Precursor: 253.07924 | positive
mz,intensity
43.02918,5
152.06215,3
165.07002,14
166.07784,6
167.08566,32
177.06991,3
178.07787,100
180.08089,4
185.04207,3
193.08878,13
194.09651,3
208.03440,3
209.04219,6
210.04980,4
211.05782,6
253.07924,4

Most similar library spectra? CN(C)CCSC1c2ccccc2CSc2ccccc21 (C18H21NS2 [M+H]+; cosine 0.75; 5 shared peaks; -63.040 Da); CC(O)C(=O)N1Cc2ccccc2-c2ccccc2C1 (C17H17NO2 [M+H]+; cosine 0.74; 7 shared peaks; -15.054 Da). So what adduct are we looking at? [M+H]+. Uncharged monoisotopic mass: 252.0721. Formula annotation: C15H12N2S. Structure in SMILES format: Nc1nc(-c2ccc(-c3ccccc3)cc2)cs1. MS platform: Orbitrap ID-X. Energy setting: NCE 60%.
